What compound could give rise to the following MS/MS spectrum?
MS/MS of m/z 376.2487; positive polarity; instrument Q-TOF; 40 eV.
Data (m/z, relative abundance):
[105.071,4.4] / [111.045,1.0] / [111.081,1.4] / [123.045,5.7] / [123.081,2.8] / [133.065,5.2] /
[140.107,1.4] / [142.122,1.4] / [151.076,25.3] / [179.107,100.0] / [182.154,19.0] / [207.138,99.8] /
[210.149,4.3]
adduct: [M+H]+
neutral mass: 375.2410
precursor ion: C22H34NO4+
formula: C22H33NO4
smiles: CC(C)(C(=O)N1CCC2(CCCOC2)C1)c1ccc(OCC)c(OCC)c1
name: 2-(3,4-diethoxyphenyl)-2-methyl-1-{7-oxa-2-azaspiro[4.5]decan-2-yl}propan-1-one
